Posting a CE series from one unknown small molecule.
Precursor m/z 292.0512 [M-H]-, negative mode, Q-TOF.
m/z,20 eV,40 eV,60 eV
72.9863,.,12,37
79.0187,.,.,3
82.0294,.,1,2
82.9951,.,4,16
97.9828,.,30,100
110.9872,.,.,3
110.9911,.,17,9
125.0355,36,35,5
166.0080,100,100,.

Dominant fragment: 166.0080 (C6H4N3OS-) at low energy, 97.9828 (C2N3S-) at high energy.
{"formula": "C11H11N5O3S", "smiles": "NC(=O)C1(NC(=O)Nc2nnc(-c3ccco3)s2)CC1", "name": "1-({[5-(furan-2-yl)-1,3,4-thiadiazol-2-yl]carbamoyl}amino)cyclopropane-1-carboxamide"}
